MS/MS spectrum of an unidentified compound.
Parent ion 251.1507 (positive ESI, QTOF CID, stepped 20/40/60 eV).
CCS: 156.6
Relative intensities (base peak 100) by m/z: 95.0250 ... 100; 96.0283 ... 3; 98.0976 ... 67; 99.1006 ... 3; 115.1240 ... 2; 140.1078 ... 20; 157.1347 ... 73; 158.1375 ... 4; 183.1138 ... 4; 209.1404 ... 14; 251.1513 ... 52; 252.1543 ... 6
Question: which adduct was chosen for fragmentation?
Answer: [M+H]+
Question: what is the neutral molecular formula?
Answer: C12H18N4O2
Question: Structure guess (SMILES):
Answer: CC(=O)N1CCC(CNC(=O)c2cn[nH]c2)CC1
